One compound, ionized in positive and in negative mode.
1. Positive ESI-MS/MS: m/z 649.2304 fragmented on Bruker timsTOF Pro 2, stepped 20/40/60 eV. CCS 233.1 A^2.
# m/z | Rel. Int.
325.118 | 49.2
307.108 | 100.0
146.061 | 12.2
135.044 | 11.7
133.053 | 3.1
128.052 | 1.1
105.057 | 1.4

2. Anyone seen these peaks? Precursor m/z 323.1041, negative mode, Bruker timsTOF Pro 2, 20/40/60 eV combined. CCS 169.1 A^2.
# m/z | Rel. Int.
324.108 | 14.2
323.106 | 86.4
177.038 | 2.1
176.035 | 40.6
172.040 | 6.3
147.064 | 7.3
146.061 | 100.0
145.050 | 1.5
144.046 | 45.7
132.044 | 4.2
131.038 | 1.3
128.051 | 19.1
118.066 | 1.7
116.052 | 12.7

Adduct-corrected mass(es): 324.1116 from 649.2304 as [2M+H]+, 324.1114 from 323.1041 as [M-H]-.
Give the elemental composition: C18H16N2O4. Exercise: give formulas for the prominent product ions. from the [2M+H]+ precursor, 325.118 C18H17N2O4+, 307.108 C18H15N2O3+, 146.061 C9H8NO+, 135.044 C8H7O2+. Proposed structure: O=C1CC(C(=O)NCc2ccc(C(=O)O)cc2)c2ccccc2N1.
